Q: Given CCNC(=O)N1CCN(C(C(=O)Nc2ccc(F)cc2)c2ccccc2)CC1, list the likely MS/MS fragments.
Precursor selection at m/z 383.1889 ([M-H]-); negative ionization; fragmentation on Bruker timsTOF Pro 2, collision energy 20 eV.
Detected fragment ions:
|Mass|height %|label|
|---|---|---|
|246.160|20|C14H20N3O-|
|312.152|100|C18H19FN3O-|
|312.162|18||
Collision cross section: 206.6
